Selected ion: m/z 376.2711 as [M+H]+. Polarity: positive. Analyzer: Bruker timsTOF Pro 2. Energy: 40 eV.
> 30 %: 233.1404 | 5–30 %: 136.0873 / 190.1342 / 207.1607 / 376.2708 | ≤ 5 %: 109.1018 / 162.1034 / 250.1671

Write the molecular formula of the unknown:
C20H33N5O2
Substructure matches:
urea, piperidine, pyrimidine
Structure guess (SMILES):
Cc1cc(N2CCC(NC(=O)NC3CC(C)(C)OC3(C)C)CC2)nc(C)n1
